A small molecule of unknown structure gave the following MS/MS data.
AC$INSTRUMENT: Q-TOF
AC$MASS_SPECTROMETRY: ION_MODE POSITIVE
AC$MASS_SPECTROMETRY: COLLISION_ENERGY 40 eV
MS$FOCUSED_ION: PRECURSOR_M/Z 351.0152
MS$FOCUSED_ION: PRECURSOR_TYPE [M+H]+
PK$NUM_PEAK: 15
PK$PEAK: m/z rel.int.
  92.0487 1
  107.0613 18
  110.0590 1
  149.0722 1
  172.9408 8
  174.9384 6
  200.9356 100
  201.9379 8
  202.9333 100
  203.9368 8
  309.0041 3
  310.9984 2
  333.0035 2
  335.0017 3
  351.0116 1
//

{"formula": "C15H12BrFN2O2", "smiles": "CC(=O)Nc1ccc(NC(=O)c2ccc(F)cc2Br)cc1"}
